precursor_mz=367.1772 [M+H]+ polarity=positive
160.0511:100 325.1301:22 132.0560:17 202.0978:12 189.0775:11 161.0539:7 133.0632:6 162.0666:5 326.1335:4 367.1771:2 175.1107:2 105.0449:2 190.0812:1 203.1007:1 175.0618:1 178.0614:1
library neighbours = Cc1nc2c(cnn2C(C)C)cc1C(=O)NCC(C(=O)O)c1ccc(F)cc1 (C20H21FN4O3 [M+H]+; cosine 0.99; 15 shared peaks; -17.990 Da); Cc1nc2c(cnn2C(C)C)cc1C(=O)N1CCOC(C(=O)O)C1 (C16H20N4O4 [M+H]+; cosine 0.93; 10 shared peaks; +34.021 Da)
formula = C20H22N4O3
precursor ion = C20H23N4O3+
fragments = 325.1301 C17H17N4O3+; 160.0511 C8H6N3O+; 132.0560 C7H6N3+
neutral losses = C3H6 (propene) to 325.1301
smiles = n1cc2cc(C(=O)NCC(C(=O)O)c3ccccc3)c(C)nc2n1C(C)C
instrument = Bruker timsTOF Pro 2
collision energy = 40 eV
ccs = 194.3
